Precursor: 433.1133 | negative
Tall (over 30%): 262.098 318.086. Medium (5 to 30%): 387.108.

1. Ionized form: [M+HCOO]-
2. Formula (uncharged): C19H15F3N4O2
3. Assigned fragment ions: 387.108 C19H14F3N4O2-; 262.098 C16H12N3O-
4. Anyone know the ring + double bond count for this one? 13
5. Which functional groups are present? amide, lactam, benzene ring, imidazole, trifluoromethyl
6. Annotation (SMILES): O=C1CN(C(=O)c2ccc(-n3cnc4ccccc43)cc2)CN1CC(F)(F)F
7. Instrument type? Bruker timsTOF Pro 2
8. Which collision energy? 20 eV
9. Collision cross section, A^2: 209.7
